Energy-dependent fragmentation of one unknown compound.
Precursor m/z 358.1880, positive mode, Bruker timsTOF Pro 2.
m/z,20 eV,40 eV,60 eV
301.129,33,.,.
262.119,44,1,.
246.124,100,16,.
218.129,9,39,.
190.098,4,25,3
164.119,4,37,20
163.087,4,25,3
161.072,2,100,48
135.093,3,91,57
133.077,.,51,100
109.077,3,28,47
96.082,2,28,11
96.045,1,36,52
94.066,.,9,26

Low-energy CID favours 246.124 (C13H16N3O2+), whereas high-energy CID favours 133.077 (C8H9N2+).
Which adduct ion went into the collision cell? [M+H]+
Interpreted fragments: 301.129 C15H17N4O3+; 262.119 C13H16N3O3+; 246.124 C13H16N3O2+; 218.129 C12H16N3O+; 190.098 C10H12N3O+; 164.119 C9H14N3+; 163.087 C9H11N2O+; 161.072 C9H9N2O+
Formula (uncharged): C18H23N5O3
Can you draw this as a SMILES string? Cc1cc(CNC(=O)C2CC(=O)N(C3CC3)C2c2cnn(C)c2C)on1
